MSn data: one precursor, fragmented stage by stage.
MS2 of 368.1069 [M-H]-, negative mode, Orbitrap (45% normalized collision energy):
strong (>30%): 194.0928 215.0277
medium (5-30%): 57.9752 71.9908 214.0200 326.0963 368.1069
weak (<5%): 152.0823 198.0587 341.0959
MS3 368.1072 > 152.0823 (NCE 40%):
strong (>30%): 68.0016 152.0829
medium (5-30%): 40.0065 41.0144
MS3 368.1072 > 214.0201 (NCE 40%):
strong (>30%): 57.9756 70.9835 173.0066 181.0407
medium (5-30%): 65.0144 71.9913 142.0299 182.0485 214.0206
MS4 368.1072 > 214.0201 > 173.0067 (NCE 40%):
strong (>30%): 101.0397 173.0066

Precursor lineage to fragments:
C19H18N3O3S- -(C8H12NO2)-> C11H6N2OS- -(CHN2)-> C10H5OS-
1. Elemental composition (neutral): C19H19N3O3S
2. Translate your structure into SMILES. CC(=O)N1CCC(C(=O)Nc2nc(-c3cc4ccccc4o3)cs2)CC1
